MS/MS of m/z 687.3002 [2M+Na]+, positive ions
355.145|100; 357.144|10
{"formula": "C18H24N2O2S", "fragments": "355.145 C18H24N2NaO2S+", "rdbe": "8", "instrument": "Bruker timsTOF Pro 2", "collision_energy": "40 eV", "ccs": "258.2"}
